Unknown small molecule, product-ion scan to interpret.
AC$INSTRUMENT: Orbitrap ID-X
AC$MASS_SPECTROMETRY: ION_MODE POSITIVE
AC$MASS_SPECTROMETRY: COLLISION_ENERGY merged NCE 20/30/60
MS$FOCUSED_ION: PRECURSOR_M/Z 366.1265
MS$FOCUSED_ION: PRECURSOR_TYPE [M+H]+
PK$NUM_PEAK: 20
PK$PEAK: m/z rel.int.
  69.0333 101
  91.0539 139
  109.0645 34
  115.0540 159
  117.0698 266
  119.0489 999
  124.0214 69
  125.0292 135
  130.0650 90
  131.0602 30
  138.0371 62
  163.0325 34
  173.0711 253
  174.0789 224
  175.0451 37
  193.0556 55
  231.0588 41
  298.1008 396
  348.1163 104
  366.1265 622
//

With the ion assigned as [M+H]+, the free molecule has mass 366.1265 - 1.0073 = 365.1192.
Of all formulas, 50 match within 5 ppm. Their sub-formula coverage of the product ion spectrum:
C10H17F2N9O2S -0.5 ppm, 100%
C20H19N3O2S -1.6 ppm, 100%
C11H21FN7O2PS -1.9 ppm, 100%
C12H21ClFN7OS -2.4 ppm, 100%
C13H16FN9OS +2.7 ppm, 97%
Equal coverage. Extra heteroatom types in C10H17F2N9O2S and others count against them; C20H19N3O2S stands (-1.6 ppm, RDBE 13).
Subformula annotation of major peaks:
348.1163 C20H18N3OS+, loss of water (H2O)
298.1008 C16H16N3OS+, loss of C4H4O
174.0789 C10H10N2O+, loss of C10H10NOS
173.0711 C10H9N2O+, loss of C10H11NOS
130.0650 C9H8N+, loss of C11H12N2O2S
125.0292 C6H7NS+, loss of C14H13N2O2
124.0214 C6H6NS+, loss of C14H14N2O2
91.0539 C7H7+, loss of C13H13N3O2S
69.0333 C4H5O+, loss of C16H15N3OS
Substructure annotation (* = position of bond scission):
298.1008 *Nc1ccc(SCc2nnc(-c3ccccc3C)o2)cc1
174.0789 *Cc1nnc(-c2ccccc2C)o1
173.0711 *Cc1nnc(-c2ccccc2C)o1
125.0292 *Nc1ccc(S*)cc1
What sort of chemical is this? Anilides
This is N-[4-({[5-(2-METHYLPHENYL)-1,3,4-OXADIAZOL-2-YL]METHYL}SULFANYL)PHENYL]CYCLOPROPANECARBOXAMIDE (C20H19N3O2S): C(=O)(Nc1ccc(SCc2nnc(-c3ccccc3C)o2)cc1)C1CC1
